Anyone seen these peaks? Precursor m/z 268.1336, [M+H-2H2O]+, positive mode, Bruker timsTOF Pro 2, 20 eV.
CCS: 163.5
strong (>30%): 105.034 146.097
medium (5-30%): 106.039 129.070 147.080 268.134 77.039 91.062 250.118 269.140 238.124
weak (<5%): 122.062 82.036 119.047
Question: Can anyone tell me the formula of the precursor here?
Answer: C17H18NO2+
Question: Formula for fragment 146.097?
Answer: C10H12N+
Question: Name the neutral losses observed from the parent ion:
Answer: CH2O (formaldehyde) to 238.124
Question: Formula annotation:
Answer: C17H21NO4
Question: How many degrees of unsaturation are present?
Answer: 8
Question: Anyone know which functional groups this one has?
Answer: carboxylic acid, amide, benzene ring, piperidine, pyrrolidine
Question: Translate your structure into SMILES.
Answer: C12CCC(CC(OCC)C1)N2C(=O)c1ccc(C(=O)O)cc1
Question: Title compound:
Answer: 4-{3-ethoxy-8-azabicyclo[3.2.1]octane-8-carbonyl}benzoic acid
